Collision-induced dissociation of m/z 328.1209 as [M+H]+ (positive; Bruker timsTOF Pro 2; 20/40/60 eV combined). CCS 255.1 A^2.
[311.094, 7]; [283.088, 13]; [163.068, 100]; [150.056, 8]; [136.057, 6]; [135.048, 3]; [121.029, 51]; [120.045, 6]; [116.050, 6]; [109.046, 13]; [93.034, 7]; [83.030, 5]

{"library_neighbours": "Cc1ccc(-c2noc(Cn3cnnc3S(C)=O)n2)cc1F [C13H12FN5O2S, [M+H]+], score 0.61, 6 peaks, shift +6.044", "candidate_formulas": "C8H16ClF2N9O (+0.6 ppm), C18H18ClN3O (-0.7 ppm), C11H17F4N5S (-1.4 ppm), C16H14FN5O2 (+1.4 ppm); 49 CHNOPSFCl formulas within 10 ppm", "formula": "C16H14FN5O2", "fragments": "311.094 C16H12FN4O2+; 150.056 C8H8NO2+; 121.029 C7H5O2+; 109.046 C7H6F+", "neutral_losses": "H3N (ammonia) to 311.094", "diagnostic_ions": "109.046 = fluorobenzyl", "smiles": "Cc1ccc(F)c(-n2nnnc2COc2ccccc2C(N)=O)c1"}
